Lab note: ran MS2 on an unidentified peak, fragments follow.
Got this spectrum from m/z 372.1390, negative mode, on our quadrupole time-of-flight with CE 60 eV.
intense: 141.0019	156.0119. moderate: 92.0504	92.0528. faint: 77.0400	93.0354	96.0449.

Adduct [M-H]- -> M = 372.1390 + 1.0073 = 373.1463 Da
Against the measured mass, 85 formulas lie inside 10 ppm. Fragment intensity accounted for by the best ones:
C17H17F2N7O 0.0 ppm, 100%
C13H22F3N3O6 +0.6 ppm, 100%
C19H23N3O3S +0.7 ppm, 100%
C12H23N9OS2 -1.1 ppm, 100%
C14H18F3N7O2 -3.0 ppm, 100%
C19H23N3O3S and C17H17F2N7O tie on the fragments. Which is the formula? C19H23N3O3S (+0.7 ppm, RDBE 10).
With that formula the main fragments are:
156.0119 C6H6NO2S-, loss of C13H16N2O
141.0019 C6H5O2S-, loss of C13H17N3O
93.0354 C6H5O-, loss of C13H17N3O2S
92.0528 C3H10NS-, loss of C16H12N2O3
92.0504 C6H6N-, loss of C13H16N2O3S
Fragments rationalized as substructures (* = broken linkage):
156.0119 *N(*)S(=O)(=O)c1ccccc1
141.0019 *S(=O)(=O)c1ccccc1
92.0504 *Nc1ccccc1
Our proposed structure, O=C(CCN1CCN(S(=O)(=O)c2ccccc2)CC1)Nc1ccccc1, matches the formula C19H23N3O3S.
